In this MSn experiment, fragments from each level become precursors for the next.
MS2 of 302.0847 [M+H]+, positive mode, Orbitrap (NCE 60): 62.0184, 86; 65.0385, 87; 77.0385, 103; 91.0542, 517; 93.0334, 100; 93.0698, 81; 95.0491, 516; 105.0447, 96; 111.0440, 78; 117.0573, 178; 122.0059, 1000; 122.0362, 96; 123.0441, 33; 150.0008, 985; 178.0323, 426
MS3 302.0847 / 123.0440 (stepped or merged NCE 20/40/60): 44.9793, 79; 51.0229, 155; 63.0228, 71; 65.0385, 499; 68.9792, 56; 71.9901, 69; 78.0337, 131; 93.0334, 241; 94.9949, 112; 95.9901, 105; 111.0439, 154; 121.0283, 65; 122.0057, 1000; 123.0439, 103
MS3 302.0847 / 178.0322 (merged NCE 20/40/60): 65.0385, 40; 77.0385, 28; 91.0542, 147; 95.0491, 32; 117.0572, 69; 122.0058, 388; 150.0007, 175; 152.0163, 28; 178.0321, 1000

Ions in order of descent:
C16H16NO3S+, minus C9H9NOS gives C7H7O2+
C16H16NO3S+, minus C7H8O2 gives C9H8NOS+
Q: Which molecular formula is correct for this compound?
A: C16H15NO3S
Q: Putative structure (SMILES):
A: COc1ccccc1OCCSc1nc2ccccc2o1
